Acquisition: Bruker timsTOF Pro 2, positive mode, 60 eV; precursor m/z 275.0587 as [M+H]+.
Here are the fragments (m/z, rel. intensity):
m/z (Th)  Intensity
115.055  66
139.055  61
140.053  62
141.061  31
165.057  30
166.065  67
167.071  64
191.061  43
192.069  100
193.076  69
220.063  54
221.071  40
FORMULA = C14H11ClN2O2
SMILES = C(=O)(O)c1cccc(C=C(C)c2cnccn2)c1Cl
NAME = 2-chloro-3-[2-(pyrazin-2-yl)prop-1-en-1-yl]benzoic acid
